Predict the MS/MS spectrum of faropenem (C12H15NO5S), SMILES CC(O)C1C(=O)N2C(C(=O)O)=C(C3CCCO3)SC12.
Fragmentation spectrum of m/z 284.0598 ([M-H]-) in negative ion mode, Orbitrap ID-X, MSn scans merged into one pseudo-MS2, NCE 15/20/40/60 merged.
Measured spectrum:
(84.9751 100), (196.0433 84), (110.0609 25), (92.0503 21), (56.9801 14), (85.0114 11), (102.9857 8), (80.0504 6), (103.0219 5), (58.9958 5), (82.0660 3), (125.0063 2)
